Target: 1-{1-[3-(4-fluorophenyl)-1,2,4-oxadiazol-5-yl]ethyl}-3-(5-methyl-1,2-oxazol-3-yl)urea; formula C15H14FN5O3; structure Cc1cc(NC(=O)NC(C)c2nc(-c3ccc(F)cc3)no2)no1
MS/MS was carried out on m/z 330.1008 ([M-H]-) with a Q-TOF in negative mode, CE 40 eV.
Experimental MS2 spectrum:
82.030  37 = C4H4NO- / 97.040  17 = C4H5N2O- / 97.043  4 / 106.042  4 = C5H4N3- / 111.020  100 = C4H3N2O2- / 112.014  4 / 139.037  13
